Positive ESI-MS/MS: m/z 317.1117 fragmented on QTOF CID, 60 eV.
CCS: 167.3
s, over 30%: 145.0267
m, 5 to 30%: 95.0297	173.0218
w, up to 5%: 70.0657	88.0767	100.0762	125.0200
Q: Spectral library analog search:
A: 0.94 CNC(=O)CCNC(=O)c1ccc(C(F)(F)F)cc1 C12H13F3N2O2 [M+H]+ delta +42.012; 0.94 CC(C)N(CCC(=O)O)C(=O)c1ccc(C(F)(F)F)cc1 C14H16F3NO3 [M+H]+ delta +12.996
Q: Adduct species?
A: [M+H]+
Q: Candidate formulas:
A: C14H15F3N2O3 (+3.0 ppm), C13H26Cl2O2S (+4.3 ppm), C17H12N6O (-9.0 ppm); 62 CHNOPSFCl formulas within 10 ppm
Q: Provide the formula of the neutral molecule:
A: C14H15F3N2O3
Q: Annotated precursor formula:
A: C14H16F3N2O3+
Q: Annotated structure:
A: CC1(O)CN(C(=O)CNC(=O)c2ccccc2C(F)(F)F)C1
